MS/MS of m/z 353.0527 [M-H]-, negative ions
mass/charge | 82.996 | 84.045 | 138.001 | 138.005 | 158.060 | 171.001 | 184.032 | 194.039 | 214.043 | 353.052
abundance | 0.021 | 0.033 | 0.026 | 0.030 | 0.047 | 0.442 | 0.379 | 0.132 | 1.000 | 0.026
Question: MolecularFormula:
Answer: C16H16ClFN2O2S
Question: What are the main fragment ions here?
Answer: 184.032 C9H8ClFN-; 158.060 C10H8NO-; 84.045 C4H6NO-
Question: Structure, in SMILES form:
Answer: O=C(NCc1ccsc1)N1CCOC(c2ccc(F)c(Cl)c2)C1
Question: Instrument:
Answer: Bruker timsTOF Pro 2
Question: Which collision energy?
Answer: 20/40/60 eV combined
Question: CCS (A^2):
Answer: 183.6
